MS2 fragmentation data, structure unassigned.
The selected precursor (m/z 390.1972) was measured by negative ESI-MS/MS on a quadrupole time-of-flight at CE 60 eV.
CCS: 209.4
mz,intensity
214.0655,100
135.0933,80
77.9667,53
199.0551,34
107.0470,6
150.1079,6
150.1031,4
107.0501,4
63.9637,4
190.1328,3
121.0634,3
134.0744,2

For [M-H]- the neutral molecule weighs 390.1972 + 1.0073 = 391.2045.
Elemental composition C19H29N5O2S (+0.7 ppm, RDBE 8), picked from 65 formulas within 10 ppm.
Candidate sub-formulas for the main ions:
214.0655 C8H12N3O2S-, loss of C11H16N2
135.0933 C8H11N2-, loss of C11H17N3O2S
77.9667 NO2S-, loss of C19H28N4
63.9637 O2S-, loss of C19H28N5
Parts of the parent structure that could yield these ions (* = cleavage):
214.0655 *NS(=O)(=O)c1cn2c(n1)CCCC2C
135.0933 *c1cn2c(n1)CCCC2C
77.9667 *NS(*)(=O)=O
So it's CC1CCCc2nc(S(=O)(=O)NC3CCc4nc(C(C)(C)C)cn4C3)cn21, which fits C19H29N5O2S.
